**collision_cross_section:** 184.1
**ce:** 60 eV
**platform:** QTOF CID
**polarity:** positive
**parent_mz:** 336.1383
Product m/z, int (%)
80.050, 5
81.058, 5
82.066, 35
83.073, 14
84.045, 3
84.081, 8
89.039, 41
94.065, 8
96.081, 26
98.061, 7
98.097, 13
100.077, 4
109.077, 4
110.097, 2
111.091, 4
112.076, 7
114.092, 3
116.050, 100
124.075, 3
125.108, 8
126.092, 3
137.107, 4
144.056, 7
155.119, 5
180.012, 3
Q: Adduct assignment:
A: [M+H]+
Q: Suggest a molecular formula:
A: C16H21N3O3S
Q: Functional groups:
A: tertiary amine, nitrile, sulfonamide, benzene ring, piperidine, morpholine
Q: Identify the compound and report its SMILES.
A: Cc1cc(S(=O)(=O)N2CCOC3CCN(C)CC32)ccc1C#N
Q: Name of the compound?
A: 2-methyl-4-({6-methyl-octahydro-2H-pyrido[4,3-b][1,4]oxazin-4-yl}sulfonyl)benzonitrile
